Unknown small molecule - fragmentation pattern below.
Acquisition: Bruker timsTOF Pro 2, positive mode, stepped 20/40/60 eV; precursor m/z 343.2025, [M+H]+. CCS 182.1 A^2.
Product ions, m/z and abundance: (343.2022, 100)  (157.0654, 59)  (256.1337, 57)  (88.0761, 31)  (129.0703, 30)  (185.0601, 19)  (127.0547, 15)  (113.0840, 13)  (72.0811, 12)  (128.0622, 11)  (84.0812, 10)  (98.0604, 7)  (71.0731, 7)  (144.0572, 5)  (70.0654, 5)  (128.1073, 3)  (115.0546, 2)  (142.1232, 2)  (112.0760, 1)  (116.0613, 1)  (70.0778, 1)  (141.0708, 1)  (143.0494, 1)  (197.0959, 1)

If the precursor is [M+H]+, then M = 343.2025 - 1.0073 = 342.1952 Da.
Candidate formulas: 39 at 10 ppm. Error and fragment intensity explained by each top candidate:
C11H28FN6O3P +2.2 ppm, 92%
C20H26N2O3 +2.6 ppm, 100%
C10H24F2N8O3 +3.7 ppm, 77%
Since C20H26N2O3 explains more fragment intensity than any rival, it was chosen (+2.6 ppm, RDBE 9).
Peak-by-peak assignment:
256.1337 C16H18NO2+, loss of morpholine (C4H9NO)
185.0601 C12H9O2+, loss of C8H18N2O
157.0654 C11H9O+, loss of C9H18N2O2
129.0703 C10H9+, loss of C10H18N2O3
88.0761 C4H10NO+, loss of C16H17NO2
Proposed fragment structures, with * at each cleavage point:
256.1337 *C(C)(C)CNC(=O)COc1cccc2ccccc12
185.0601 *C(=O)COc1cccc2ccccc12
157.0654 *COc1cccc2ccccc12
129.0703 *c1cccc2ccccc12
Everything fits c1cccc2cccc(OCC(=O)NCC(C)(C)N3CCOCC3)c12, a C20H26N2O3 molecule.
